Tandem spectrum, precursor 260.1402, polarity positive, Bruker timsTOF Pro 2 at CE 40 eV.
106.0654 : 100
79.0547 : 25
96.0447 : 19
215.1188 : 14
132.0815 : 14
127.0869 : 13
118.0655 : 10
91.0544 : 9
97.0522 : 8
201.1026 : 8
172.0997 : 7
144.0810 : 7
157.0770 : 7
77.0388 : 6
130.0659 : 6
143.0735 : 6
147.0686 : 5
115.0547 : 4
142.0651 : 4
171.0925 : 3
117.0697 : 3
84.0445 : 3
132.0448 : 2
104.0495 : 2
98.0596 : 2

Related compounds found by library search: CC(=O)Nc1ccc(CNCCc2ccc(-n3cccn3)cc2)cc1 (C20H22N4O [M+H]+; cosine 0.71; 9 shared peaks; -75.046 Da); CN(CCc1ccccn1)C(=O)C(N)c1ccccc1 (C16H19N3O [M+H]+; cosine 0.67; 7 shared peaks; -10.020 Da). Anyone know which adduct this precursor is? [M+H]+. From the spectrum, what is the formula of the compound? C14H17N3O2. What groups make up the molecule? amide; primary amine; benzene ring. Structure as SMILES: Cc1cc(CN(C)C(=O)C(N)c2ccccc2)no1.
